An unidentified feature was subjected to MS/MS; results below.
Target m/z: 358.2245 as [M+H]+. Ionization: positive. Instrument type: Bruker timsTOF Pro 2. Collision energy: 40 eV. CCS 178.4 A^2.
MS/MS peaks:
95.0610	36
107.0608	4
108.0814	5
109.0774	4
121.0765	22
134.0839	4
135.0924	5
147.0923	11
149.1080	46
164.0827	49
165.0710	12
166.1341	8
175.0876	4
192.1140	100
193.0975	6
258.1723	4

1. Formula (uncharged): C19H27N5O2
2. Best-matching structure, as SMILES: c1cnn(C)c1C1CCN(C(=O)C2CCCOC2c2cnn(C)c2)CC1
